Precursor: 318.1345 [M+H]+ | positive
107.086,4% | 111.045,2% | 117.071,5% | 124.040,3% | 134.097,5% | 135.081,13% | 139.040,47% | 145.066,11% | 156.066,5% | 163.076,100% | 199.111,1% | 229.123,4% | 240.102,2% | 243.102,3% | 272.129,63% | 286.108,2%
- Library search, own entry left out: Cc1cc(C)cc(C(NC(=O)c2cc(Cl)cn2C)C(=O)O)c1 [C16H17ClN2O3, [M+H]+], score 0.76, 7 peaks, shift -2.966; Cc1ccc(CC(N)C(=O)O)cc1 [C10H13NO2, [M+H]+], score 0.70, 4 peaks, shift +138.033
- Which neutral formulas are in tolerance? C12H22F3NO3S (-0.1 ppm), C17H19NO5 (+2.8 ppm), C16H20N3O2P (-6.6 ppm), C18H20FNOS (+7.1 ppm), C11H24ClNO7 (+9.8 ppm); 40 CHNOPSFCl formulas within 10 ppm
- Formula: C17H19NO5
- Assign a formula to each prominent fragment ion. 272.129 C16H18NO3+, 163.076 C10H11O2+, 139.040 C7H7O3+
- Canonical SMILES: COCc1ccc(C(=O)NC(C(=O)O)c2cccc(C)c2C)o1
- MS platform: Bruker timsTOF Pro 2
- Energy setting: 20 eV
- CCS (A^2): 258.5
